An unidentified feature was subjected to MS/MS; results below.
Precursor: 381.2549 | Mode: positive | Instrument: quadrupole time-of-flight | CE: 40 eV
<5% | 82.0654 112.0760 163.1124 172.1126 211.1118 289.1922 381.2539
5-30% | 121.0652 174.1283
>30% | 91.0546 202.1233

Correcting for [M+H]+, the parent compound comes out at 381.2549 - 1.0073 = 380.2476 Da.
Only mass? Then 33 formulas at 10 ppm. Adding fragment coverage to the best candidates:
C21H33FN2O3 +0.3 ppm, 99%
C24H32N2O2 +3.3 ppm, 99%
C19H33ClN6 +5.5 ppm, 93%
C21H36N2O2S -5.6 ppm, 99%
C17H29FN8O +7.3 ppm, 99%
Parsimony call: C24H32N2O2 (+3.3 ppm, RDBE 10) beats C21H33FN2O3, which covers the fragments equally but needs more heteroatom kinds.
Peak-by-peak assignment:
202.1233 C13H16NO+, loss of C11H17NO
174.1283 C12H16N+, loss of C12H17NO2
121.0652 C8H9O+, loss of C16H24N2O
91.0546 C7H7+, loss of C17H26N2O2; benzyl/tropylium
82.0654 C5H8N+, loss of C19H25NO2
Explained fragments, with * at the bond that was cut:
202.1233 *C(=O)C1CCN(Cc2ccccc2)CC1
174.1283 *C1CCN(Cc2ccccc2)CC1
91.0546 *Cc1ccccc1
82.0654 *C1CCN(*)CC1
The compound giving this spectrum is 1-benzyl-N-{2-[4-(propan-2-yloxy)phenyl]ethyl}piperidine-4-carboxamide, C24H32N2O2, SMILES CC(C)Oc1ccc(CCNC(=O)C2CCN(Cc3ccccc3)CC2)cc1.
